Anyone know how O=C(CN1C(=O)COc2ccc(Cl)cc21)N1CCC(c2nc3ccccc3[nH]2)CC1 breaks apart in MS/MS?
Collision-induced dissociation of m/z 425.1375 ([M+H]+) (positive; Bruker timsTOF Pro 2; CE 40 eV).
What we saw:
(141.0105 3) C7H6ClO+; (168.0218 43) C8H7ClNO+; (185.1073 5) C12H13N2+; (196.0169 57) C9H7ClNO2+; (200.1188 5) C12H14N3+; (202.1347 100) C12H16N3+; (224.0117 3) C10H7ClNO3+; (425.1378 3) C22H22ClN4O3+
CCS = 200.4
